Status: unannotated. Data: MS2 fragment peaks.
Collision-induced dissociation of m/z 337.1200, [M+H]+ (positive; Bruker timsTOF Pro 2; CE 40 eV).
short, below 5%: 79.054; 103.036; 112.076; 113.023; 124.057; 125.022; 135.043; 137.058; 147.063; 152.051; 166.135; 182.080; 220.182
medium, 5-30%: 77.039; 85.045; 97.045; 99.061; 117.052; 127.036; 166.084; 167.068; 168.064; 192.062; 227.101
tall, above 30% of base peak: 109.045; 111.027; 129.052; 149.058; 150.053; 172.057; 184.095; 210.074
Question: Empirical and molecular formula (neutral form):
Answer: C14H19F3N2O2S
Question: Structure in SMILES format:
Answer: O=C(NCCc1cccs1)N1CCC(C(O)C(F)(F)F)CC1
